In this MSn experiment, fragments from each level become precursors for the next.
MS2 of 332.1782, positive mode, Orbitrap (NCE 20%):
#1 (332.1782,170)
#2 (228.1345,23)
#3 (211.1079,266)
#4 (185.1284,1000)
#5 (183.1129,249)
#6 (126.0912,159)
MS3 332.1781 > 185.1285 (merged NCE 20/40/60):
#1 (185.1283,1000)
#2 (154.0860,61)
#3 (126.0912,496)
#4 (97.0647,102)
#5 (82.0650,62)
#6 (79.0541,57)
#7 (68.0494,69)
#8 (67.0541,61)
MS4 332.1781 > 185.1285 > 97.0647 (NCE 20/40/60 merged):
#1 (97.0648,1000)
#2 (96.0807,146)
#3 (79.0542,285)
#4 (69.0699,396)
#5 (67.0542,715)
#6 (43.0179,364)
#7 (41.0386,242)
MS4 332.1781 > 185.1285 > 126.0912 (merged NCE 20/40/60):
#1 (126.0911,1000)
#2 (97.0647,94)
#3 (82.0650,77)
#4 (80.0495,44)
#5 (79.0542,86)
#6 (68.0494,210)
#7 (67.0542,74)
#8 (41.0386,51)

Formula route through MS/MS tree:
C15H24F2N3O3+ -(C6H7F2NO)-> C9H17N2O2+ -(C3H8N2O)-> C6H9O+
C15H24F2N3O3+ -(C6H7F2NO)-> C9H17N2O2+ -(C2H5NO)-> C7H12NO+
{"adduct": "[M+H]+", "formula": "C15H23F2N3O3", "smiles": "CNC(=O)C12CCOCC1CN(C(=O)NC1CCC(F)(F)C1)C2"}
